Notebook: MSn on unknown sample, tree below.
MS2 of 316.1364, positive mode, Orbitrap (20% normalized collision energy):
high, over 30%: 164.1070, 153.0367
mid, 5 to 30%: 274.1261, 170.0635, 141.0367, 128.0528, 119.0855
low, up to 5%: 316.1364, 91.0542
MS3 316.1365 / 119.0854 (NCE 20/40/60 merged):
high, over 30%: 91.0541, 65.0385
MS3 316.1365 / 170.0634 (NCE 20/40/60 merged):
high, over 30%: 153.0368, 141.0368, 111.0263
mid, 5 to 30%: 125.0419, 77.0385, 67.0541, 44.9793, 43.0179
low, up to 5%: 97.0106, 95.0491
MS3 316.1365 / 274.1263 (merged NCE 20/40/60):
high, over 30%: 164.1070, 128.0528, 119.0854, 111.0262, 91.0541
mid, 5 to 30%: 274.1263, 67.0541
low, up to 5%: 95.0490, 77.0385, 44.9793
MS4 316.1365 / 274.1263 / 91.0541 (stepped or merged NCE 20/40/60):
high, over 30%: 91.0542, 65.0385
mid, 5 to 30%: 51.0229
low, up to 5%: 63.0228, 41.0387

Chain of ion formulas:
C18H22NO2S+, minus C9H11NO2S gives C9H11+
C18H22NO2S+, minus C10H10O gives C8H12NOS+
C18H22NO2S+, minus C2H2O gives C16H20NOS+, minus C9H13NOS gives C7H7+
adduct: [M+H]+
formula: C18H21NO2S
smiles: CCC(C(=O)NCCc1ccc(C(C)=O)s1)c1ccccc1
